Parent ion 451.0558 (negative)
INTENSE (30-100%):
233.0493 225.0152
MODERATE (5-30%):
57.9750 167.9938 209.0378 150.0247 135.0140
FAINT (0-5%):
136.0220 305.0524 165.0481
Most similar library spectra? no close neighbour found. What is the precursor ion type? [M-H]-. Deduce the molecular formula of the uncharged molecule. C18H20N4O4S3. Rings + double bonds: 11. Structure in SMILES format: c1(=O)c2c(C)c(C)sc2nc(SCC(=O)Nc2nc(CC(=O)OCC)cs2)n1C. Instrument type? Orbitrap ID-X. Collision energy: NCE 60%.
